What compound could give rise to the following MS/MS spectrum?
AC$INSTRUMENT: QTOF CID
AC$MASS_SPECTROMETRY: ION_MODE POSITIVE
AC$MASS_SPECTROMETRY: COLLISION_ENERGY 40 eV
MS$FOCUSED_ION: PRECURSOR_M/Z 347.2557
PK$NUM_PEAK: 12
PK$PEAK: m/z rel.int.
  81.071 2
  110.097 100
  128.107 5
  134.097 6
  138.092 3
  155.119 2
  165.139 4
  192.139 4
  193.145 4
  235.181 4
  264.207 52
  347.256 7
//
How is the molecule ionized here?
[M+H]+
Neutral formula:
C18H30N6O
Functional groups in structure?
amide, tertiary amine, piperidine, pyrrolidine
Give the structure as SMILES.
CC1CCC(NC(=O)C23CCCN(CC2)C3)CN1Cc1cnnn1C
